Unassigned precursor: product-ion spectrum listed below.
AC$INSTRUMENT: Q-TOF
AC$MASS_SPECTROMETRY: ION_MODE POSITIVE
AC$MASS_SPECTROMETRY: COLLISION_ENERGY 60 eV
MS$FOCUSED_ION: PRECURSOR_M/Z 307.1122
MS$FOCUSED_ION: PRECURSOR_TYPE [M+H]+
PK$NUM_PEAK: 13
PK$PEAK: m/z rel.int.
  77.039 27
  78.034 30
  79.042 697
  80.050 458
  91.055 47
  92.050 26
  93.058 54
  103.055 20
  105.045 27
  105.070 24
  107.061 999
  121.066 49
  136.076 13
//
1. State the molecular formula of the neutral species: C15H18N2O3S
2. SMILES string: COc1ccc(S(=O)(=O)NCc2cccnc2)c(C)c1C
